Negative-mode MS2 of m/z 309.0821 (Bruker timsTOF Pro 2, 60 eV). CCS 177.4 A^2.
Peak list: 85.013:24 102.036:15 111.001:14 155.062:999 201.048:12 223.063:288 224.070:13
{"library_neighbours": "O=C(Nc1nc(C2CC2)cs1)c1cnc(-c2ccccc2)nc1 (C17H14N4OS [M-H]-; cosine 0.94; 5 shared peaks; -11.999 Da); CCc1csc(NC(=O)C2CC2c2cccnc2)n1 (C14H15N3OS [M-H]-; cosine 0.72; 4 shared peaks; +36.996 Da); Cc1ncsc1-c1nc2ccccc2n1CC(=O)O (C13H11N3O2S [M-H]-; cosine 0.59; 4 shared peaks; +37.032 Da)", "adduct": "[M-H]-", "neutral_mass": "310.0888", "candidate_formulas": "C17H20Cl2O (+0.8 ppm), C16H14N4OS (+1.8 ppm), C11H9F3N8 (-2.7 ppm), C21H11FN2 (-4.0 ppm); 59 CHNOPSFCl formulas within 10 ppm", "formula": "C16H14N4OS", "smiles": "CCc1csc(NC(=O)c2cnc(-c3ccccc3)nc2)n1"}
